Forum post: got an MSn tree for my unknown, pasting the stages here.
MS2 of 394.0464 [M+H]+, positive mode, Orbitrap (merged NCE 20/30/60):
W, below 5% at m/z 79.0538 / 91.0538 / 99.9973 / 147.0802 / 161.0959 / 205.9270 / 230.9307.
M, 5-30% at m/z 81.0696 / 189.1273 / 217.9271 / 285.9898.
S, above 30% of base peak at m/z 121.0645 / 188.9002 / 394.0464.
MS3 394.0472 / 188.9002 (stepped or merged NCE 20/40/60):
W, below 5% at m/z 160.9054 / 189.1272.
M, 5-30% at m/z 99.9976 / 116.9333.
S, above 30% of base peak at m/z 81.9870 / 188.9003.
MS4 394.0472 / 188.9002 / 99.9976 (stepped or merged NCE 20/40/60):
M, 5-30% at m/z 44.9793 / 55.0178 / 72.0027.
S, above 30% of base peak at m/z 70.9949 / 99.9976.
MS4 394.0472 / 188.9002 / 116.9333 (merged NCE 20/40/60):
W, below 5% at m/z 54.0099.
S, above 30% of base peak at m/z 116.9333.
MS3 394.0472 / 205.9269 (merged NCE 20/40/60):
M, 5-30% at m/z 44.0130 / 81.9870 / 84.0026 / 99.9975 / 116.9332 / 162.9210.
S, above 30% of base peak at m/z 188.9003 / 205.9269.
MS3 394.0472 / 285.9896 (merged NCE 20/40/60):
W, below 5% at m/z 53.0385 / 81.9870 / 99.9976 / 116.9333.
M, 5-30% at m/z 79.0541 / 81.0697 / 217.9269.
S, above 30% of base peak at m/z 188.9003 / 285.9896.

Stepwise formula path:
C18H21BrNO2S+, minus C13H19NO gives C5H2BrOS+
C18H21BrNO2S+, minus C13H16O gives C5H5BrNOS+
C18H21BrNO2S+, minus C7H8O gives C11H13BrNOS+
Q: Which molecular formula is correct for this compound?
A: C18H20BrNO2S
Q: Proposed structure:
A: COc1ccc(C2CCCCN(C(=O)c3cc(Br)cs3)C2)cc1
